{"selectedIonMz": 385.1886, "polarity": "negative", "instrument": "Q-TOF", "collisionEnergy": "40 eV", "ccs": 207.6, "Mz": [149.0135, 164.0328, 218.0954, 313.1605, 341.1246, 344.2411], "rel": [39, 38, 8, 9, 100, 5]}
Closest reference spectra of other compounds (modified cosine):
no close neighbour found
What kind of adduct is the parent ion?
[M-H]-
Formula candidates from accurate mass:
C15H29F3N4O2S (-1.2 ppm), C20H26N4O4 (+1.2 ppm), C11H31N8O3PS (-4.8 ppm); 77 CHNOPSFCl formulas within 10 ppm
So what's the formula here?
C20H26N4O4
Major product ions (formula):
341.1246 C17H17N4O4-, 218.0954 C11H12N3O2-
Note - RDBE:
10
Structure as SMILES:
CN1C(=O)CCC(C(=O)Nc2ccc(OCC)c(OC)c2)C1c1cnn(C)c1
